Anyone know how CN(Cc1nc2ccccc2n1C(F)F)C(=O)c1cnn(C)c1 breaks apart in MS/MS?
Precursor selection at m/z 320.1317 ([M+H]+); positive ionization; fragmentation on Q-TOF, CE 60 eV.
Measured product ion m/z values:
109.0404;1.00
82.0288;0.05
81.0445;0.02
Ion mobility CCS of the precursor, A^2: 169.5
